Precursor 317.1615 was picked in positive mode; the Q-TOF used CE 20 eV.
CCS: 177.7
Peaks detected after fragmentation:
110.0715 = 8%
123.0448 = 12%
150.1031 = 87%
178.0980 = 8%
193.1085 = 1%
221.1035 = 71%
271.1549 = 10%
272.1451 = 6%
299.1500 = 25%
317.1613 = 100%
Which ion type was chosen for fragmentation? [M+H]+. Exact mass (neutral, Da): 316.1535. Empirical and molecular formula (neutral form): C16H20N4O3. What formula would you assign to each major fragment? 299.1500 C16H19N4O2+; 271.1549 C15H19N4O+; 221.1035 C10H13N4O2+; 178.0980 C9H12N3O+; 150.1031 C8H12N3+; 123.0448 C7H7O2+; 110.0715 C5H8N3+. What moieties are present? amide, lactam, furan, pyrazole. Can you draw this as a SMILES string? CCc1ccc(C(=O)NC2CCCN(c3ccn(C)n3)C2=O)o1.
